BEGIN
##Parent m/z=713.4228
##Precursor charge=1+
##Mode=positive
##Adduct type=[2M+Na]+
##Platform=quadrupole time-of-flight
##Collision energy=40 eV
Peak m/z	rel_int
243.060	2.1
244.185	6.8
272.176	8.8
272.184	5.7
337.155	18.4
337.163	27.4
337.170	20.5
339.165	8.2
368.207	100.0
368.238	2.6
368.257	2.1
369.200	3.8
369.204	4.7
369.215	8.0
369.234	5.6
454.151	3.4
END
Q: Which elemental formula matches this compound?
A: C18H27N5O2
Q: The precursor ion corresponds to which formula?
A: C36H54N10NaO4+
Q: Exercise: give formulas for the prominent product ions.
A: 272.176 C16H22N3O+
Q: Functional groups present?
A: amide; imide; aniline nitrogen; urea; benzene ring; pyrrolidine
Q: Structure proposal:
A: C1CCN(c2cccc(N3CCCC3)c2NCC(=O)NC(=O)NC)C1
